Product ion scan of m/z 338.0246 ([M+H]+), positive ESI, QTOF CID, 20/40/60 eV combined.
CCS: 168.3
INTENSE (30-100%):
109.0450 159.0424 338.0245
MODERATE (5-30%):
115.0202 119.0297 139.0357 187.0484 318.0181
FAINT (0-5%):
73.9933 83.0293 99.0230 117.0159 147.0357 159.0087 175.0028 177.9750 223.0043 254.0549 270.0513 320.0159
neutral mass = 337.0167
precursor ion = C11H11F3N3O2S2+
neutral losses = FH (hydrogen fluoride) to 318.0181
formula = C11H10F3N3O2S2
smiles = n1nc(NS(=O)(=O)c2cc(C(F)(F)F)ccc2C)sc1C
